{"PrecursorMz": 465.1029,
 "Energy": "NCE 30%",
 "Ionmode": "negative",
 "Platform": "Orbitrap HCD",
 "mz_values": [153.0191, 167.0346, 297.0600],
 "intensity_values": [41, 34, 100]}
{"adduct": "[M-H]-", "neutral_mass": "466.1111", "candidate_formulas": "C14H25ClF2N4O7S (+0.3 ppm), C21H22O12 (-2.0 ppm), C19H20F5N2O4P (+4.5 ppm); 197 CHNOPSFCl formulas within 5 ppm", "formula": "C21H22O12", "fragments": "297.0600 C13H13O8-; 167.0346 C8H7O4-; 153.0191 C7H5O4-", "class": "Phenylpropanoids and polyketides > Tannins > Hydrolyzable tannins", "groups": "carboxylic acid, ester, phenol, alcohol, methoxy, glycoside, benzene ring", "smiles": "COc1cc(C(=O)O)ccc1OC1OC(COC(=O)c2ccc(O)c(O)c2)C(O)C(O)C1O"}
